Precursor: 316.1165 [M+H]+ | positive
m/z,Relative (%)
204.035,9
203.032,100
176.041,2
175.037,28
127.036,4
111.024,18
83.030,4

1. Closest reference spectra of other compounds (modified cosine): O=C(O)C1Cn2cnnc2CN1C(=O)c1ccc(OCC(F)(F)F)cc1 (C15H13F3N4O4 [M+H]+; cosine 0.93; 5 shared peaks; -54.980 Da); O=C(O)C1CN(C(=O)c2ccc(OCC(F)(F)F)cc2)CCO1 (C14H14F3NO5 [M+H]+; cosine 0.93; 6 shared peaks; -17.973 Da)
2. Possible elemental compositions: C15H16F3NO3 (+3.2 ppm), C12H23ClFNO3S (+6.7 ppm), C8H22ClN7S2 (+8.1 ppm); 47 CHNOPSFCl formulas within 10 ppm
3. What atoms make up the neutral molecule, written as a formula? C15H16F3NO3
4. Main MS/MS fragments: 203.032 C9H6F3O2+, 175.037 C8H6F3O+, 127.036 C7H5F2+, 83.030 C2H5F2O+
5. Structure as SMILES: O=C(c1cccc(OCC(F)(F)F)c1)N1CC2(CCOC2)C1
6. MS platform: Bruker timsTOF Pro 2
7. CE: 40 eV
8. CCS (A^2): 173.1
